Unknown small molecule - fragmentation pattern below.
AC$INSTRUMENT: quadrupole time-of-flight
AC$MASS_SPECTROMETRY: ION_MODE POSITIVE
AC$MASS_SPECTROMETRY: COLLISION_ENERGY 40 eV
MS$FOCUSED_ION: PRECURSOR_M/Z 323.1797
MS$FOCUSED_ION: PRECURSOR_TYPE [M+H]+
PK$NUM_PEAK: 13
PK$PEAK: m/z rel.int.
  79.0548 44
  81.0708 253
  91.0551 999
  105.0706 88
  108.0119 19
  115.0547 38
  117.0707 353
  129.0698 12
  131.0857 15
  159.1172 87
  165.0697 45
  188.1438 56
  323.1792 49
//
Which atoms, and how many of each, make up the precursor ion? C17H27N2O2S+
What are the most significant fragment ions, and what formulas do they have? 159.1172 C12H15+; 117.0707 C9H9+; 105.0706 C8H9+; 91.0551 C7H7+; 81.0708 C6H9+
Can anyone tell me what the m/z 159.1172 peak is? C12H15+
Precursor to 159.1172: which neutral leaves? C5H12N2O2S
Molecular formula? C17H26N2O2S
Moieties: secondary amine, sulfonamide, benzene ring
Any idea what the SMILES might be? CC1(c2ccccc2)CCC(NCC2CN(S(C)(=O)=O)C2)C1
